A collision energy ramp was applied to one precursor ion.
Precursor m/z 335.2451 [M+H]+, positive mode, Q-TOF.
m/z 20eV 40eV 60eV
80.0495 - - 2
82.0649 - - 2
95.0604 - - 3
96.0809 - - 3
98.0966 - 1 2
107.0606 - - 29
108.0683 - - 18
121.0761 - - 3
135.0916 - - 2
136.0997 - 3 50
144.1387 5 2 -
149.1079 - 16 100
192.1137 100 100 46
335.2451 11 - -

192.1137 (C10H14N3O+) dominates at low energy and 149.1079 (C9H13N2+) at high energy.
1. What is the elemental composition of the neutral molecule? C18H30N4O2
2. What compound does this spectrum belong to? 3-(ethoxymethyl)-N-(2-{5H,6H,7H,8H-imidazo[1,2-a]pyridin-2-yl}ethyl)piperidine-1-carboxamide
3. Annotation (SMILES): CCOCC1CCCN(C(=O)NCCc2cn3c(n2)CCCC3)C1
